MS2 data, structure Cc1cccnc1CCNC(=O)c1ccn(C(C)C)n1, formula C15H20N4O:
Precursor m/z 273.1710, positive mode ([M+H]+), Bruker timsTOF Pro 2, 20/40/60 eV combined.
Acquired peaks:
                   m/z  RelativeIntensity (%)                    Ion
--------------------------------------------------------------------
                92.050                     13                 C6H6N+
                95.024                     34               C4H3N2O+
               120.081                    100                C8H10N+
               137.071                     13               C7H9N2O+
               273.172                     56             C15H21N4O+
